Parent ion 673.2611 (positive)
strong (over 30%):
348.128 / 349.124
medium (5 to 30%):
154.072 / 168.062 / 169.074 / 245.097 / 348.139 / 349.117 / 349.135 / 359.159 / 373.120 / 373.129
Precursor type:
[2M+Na]+
Proposed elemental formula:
C17H19N5S
Substructure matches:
thioether, benzene ring, pyridine
Annotation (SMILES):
Cc1cc(-n2nnnc2SCCCc2ccncc2)ccc1C
Instrument:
Bruker timsTOF Pro 2
Energy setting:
20/40/60 eV combined
CCS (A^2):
265.3
